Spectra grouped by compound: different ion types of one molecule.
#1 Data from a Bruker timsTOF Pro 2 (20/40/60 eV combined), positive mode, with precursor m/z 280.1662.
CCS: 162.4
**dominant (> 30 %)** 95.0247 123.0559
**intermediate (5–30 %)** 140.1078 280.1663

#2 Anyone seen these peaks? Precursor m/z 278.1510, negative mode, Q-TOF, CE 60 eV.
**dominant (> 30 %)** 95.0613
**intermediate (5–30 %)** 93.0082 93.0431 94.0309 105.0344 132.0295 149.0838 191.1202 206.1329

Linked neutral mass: 279.1589 from 280.1662 as [M+H]+; 279.1583 from 278.1510 as [M-H]-
1. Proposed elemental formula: C14H21N3O3
2. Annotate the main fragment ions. from the [M+H]+ precursor, 140.1078 C8H14NO+, 123.0559 C6H7N2O+, 95.0247 C4H3N2O+
3. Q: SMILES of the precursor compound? CCn1cc(C(=O)N2CCCCC2CCC(=O)O)cn1
4. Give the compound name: 3-[1-(1-ethyl-1H-pyrazole-4-carbonyl)piperidin-2-yl]propanoic acid
